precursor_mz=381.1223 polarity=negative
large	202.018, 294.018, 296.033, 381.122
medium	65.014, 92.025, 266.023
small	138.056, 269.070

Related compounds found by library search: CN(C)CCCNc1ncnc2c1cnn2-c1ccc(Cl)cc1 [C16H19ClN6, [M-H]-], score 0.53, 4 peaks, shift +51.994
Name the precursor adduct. [M-H]-
What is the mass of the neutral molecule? 382.1309
Candidate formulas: C14H24FN2O7P (-2.5 ppm), C12H24ClN6O4P (+2.8 ppm), C19H19ClN6O (-3.4 ppm), C11H20ClFN8O4 (+4.1 ppm); 69 CHNOPSFCl formulas within 5 ppm
Predicted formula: C19H19ClN6O
Structural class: Organoheterocyclic compounds > Isoquinolines and derivatives
Structure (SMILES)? CC(CN(C)C)Oc1nc(Nc2cc3cccc(Cl)c3cn2)cnc1C#N
Instrument: Orbitrap ID-X
Which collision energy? NCE 20/45/60 merged
